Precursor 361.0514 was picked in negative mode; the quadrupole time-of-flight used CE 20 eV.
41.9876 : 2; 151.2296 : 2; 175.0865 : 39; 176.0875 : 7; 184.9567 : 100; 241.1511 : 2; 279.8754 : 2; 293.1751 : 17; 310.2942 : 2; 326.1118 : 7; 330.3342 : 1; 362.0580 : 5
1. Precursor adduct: [M-H]-
2. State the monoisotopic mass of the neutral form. 362.0589
3. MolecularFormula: C18H16Cl2N2O2
4. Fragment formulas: 184.9567 C8H3Cl2O-, 175.0865 C10H11N2O-
5. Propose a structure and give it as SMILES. NC(=O)c1cccc2c1CCCN2C(=O)Cc1ccc(Cl)c(Cl)c1
